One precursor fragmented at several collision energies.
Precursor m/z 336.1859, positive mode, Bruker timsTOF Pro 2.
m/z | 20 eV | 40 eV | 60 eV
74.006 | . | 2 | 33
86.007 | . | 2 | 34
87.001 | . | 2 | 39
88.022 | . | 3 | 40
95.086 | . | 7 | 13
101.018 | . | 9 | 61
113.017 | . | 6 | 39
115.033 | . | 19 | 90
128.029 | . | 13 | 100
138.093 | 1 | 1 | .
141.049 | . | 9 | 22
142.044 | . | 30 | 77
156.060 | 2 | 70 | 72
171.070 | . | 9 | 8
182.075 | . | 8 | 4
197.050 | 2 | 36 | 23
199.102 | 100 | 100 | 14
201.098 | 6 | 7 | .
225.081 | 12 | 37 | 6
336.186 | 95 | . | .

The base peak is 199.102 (C8H15N4S+) when the collision energy is low and 128.029 (C4H6N3S+) when it is high.
{"adduct": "[M+H]+", "fragments": "225.081 C9H13N4OS+, 199.102 C8H15N4S+, 197.050 C7H9N4OS+, 156.060 C6H10N3S+, 142.044 C5H8N3S+, 141.049 C6H9N2S+, 128.029 C4H6N3S+, 113.017 C4H5N2S+", "formula": "C16H25N5OS", "smiles": "Cc1nsc(N2CCCN(C(=O)NCC3CC=CCC3)CC2)n1"}
